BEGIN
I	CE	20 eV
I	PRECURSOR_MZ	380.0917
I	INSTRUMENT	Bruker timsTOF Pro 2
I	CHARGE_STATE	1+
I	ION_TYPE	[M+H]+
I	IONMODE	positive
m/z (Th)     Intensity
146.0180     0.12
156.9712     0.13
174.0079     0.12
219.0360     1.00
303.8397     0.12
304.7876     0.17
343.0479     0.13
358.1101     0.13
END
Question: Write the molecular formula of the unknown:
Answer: C17H13N7O2S
Question: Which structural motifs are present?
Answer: amide, methoxy, benzene ring
Question: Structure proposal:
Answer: COc1cccc(-c2nsc(NC(=O)c3ccccc3-n3cnnn3)n2)c1
Question: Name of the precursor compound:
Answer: N-[3-(3-methoxyphenyl)-1,2,4-thiadiazol-5-yl]-2-(1H-1,2,3,4-tetrazol-1-yl)benzamide
